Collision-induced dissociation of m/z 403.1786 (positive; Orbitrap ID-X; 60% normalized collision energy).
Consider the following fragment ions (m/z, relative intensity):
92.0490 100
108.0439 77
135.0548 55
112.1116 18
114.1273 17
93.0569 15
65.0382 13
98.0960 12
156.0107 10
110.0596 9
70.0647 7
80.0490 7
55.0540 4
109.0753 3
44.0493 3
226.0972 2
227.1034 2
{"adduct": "[M+H]+", "formula": "C20H26N4O3S", "smiles": "CC1CC(C)CN(S(=O)(=O)c2ccc(NC(=O)NCc3cccnc3)cc2)C1"}
